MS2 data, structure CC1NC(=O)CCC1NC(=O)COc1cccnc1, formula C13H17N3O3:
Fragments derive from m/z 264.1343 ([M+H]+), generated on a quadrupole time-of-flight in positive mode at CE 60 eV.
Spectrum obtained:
strong (>30%): 96.045 78.034
medium (5-30%): 82.067 80.049
weak (<5%): 112.076 98.060 95.049 94.066 84.082 81.071 77.040 70.066 68.049
CCS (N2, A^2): 153.8
